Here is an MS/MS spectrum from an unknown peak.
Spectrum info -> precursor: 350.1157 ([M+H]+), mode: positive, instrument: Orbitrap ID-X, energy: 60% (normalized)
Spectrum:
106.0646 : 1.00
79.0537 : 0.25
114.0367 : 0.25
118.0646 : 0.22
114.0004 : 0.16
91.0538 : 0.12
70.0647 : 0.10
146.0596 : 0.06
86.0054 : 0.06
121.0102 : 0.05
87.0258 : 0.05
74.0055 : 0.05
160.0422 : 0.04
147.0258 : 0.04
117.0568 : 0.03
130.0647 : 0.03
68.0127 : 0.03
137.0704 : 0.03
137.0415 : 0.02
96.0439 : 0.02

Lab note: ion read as [M+H]+, so M = 350.1157 - 1.0073 = 349.1084 Da.
Even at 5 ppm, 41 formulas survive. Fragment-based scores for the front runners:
C10H20N7O3PS -0.5 ppm, 100%
C16H19N3O4S -3.4 ppm, 100%
C12H15N9O2S +4.2 ppm, 100%
Both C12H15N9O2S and C16H19N3O4S rationalize the MS/MS pattern to the same extent, and the correct formula is C16H19N3O4S (-3.4 ppm, RDBE 9).
Product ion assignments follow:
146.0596 C9H8NO+, loss of C7H12N2O3S
118.0646 C8H8N+, loss of C8H12N2O4S
114.0367 C5H8NS+, loss of C11H12N2O4
114.0004 C4H4NOS+, loss of C12H16N2O3
106.0646 C7H8N+, loss of C9H12N2O4S
91.0538 C7H7+, loss of C9H13N3O4S; benzyl/tropylium
87.0258 C4H7S+, loss of C12H13N3O4
79.0537 C6H7+, loss of C10H13N3O4S
70.0647 C4H8N+, loss of C12H12N2O4S
The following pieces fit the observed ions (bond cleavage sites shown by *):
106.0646 *C(N)c1ccccc1
91.0538 *C(*)c1ccccc1
79.0537 *c1ccccc1
Natural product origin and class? Amino acids and Peptides / β-lactams / Penicillins
Found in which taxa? Streptomyces niveus, Streptomyces koyangensis, Streptomyces hygroscopicus and 1 more
Compound: Ampicillin. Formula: C16H19N3O4S. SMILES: CC1(C)SC2C(NC(=O)C(N)c3ccccc3)C(=O)N2C1C(=O)O.
